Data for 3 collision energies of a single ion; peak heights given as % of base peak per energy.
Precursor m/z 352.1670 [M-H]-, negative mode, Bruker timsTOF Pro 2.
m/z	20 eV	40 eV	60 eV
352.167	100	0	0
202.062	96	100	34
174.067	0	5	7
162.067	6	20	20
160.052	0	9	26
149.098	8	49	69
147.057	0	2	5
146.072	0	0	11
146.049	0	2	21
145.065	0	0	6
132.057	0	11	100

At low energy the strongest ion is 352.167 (C20H22N3O3-), but at high energy 132.057 (C7H6N3-) outgrows it.
FORMULA: C20H23N3O3
SMILES: Cc1ccnc2c1NC(=O)CN2C(=O)COc1ccccc1C(C)(C)C
